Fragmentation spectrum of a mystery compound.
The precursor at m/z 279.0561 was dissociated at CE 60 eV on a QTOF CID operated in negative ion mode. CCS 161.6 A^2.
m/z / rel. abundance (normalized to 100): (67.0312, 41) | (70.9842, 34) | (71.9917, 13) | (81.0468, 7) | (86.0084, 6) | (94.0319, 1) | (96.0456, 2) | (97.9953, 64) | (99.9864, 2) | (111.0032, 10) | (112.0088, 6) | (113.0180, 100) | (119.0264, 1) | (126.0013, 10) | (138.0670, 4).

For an [M-H]- ion, the uncharged species has mass 279.0561 + 1.0073 = 280.0634 Da.
Formula: C11H12N4O3S, +1.3 ppm, RDBE 8 (one of 44 candidates at 10 ppm).
Subformula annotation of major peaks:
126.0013 C5H4NOS-, loss of C6H7N3O2
113.0180 C4H5N2S-, loss of C7H6N2O3
111.0032 C4H3N2S-, loss of C7H8N2O3
81.0468 C4H5N2-, loss of C7H6N2O3S
67.0312 C3H3N2-, loss of C8H8N2O3S
Substructure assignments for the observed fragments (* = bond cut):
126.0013 *Cc1nc(C(*)=O)cs1
113.0180 *NCc1nc(*)cs1
111.0032 *NCc1nc(*)cs1
81.0468 *C(*)n1cccn1
Compound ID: 2-{[2-(1H-pyrazol-1-yl)propanamido]methyl}-1,3-thiazole-4-carboxylic acid; molecular formula C11H12N4O3S; SMILES n1cccn1C(C)C(=O)NCc1nc(C(=O)O)cs1
